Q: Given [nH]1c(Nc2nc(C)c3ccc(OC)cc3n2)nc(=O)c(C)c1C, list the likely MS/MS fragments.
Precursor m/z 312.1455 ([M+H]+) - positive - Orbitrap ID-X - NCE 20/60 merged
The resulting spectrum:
Large [>30%]: 190.0975 [C10H12N3O+], 191.0815, 215.0930, 312.1456 [C16H18N5O2+]. Medium [5-30%]: 98.0598, 123.0550 [C6H7N2O+], 146.0599, 173.0710 [C10H9N2O+], 269.1279. Small [<5%]: 55.0540, 216.0773.
